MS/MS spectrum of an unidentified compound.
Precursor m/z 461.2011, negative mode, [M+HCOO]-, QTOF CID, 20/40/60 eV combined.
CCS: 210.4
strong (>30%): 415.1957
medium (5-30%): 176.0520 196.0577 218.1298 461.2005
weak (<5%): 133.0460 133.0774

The [M+HCOO]- assignment implies a neutral mass of 461.2011 - 44.9982 = 416.2029 Da.
Taking C22H26F2N4O2 from the 110 candidates at 10 ppm (+1.2 ppm error, RDBE 11).
Can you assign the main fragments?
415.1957 C22H25F2N4O2-, loss of formic acid from the adduct (CH2O2)
218.1298 C12H16N3O-, loss of C11H11F2NO3
196.0577 C10H8F2NO-, loss of C13H19N3O3
176.0520 C10H7FNO-, loss of C13H20FN3O3
Portions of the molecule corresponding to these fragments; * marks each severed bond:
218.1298 *CC1CCn2ncc(C(=O)NC(C)C)c2C1
196.0577 *NC(=O)C1CC1c1c(F)cccc1F
ID: C1Cn2ncc(C(=O)NC(C)C)c2CC1CNC(=O)C1CC1c1c(F)cccc1F  FORMULA: C22H26F2N4O2
